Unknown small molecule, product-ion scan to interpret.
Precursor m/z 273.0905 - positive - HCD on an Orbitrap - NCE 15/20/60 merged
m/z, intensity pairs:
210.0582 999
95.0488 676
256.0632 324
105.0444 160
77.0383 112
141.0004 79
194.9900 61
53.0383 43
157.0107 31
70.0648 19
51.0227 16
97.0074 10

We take [M+NH4]+, so the intact neutral weighs 273.0905 - 18.0338 = 255.0567 Da.
Considering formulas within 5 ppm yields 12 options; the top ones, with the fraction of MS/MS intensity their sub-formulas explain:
C9H7F2N5O2 -0.4 ppm, 93%
C11H13NO4S +0.6 ppm, 96%
C10H11FN3O2P -2.4 ppm, 80%
C12H6FN5O +4.1 ppm, 54%
Under C11H13NO4S, m/z 141.0004 reads as C6H5O2S+; under C9H7F2N5O2 it has no valid formula.
In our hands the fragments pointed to C11H13NO4S: +0.6 ppm, RDBE 6.
Taking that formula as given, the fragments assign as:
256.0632 C11H14NO4S+, loss of ammonia from the adduct (H3N)
210.0582 C10H12NO2S+, loss of CH5NO2
141.0004 C6H5O2S+, loss of C5H12N2O2
77.0383 C6H5+, loss of C5H12N2O4S; phenyl
53.0383 C4H5+, loss of C7H12N2O4S
Observed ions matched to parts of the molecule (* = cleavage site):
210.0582 *C1CCCN1S(=O)(=O)c1ccccc1
141.0004 *S(=O)(=O)c1ccccc1
77.0383 *c1ccccc1
Assign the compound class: Organic acids and derivatives > Carboxylic acids and derivatives
The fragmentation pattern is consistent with O=C(O)C1CCCN1S(=O)(=O)c1ccccc1, formula C11H13NO4S.
